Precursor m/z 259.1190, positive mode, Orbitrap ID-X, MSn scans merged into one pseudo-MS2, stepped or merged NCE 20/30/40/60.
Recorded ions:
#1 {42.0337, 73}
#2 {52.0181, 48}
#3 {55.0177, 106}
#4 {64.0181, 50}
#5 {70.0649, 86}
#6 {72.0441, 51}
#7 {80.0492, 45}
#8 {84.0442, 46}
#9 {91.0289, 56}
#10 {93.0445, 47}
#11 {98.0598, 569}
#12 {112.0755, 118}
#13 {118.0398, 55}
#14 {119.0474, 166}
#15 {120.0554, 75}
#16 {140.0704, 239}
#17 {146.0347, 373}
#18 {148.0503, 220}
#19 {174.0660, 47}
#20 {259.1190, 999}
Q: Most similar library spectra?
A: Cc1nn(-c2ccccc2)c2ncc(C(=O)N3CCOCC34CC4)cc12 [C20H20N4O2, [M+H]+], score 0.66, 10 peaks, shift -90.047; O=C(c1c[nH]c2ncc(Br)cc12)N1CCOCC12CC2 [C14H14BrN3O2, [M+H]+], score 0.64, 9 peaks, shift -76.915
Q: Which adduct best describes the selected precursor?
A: [M+H]+
Q: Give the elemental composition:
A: C13H14N4O2
Q: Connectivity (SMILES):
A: O=C(c1cnn2ccncc12)N1CCOCC12CC2
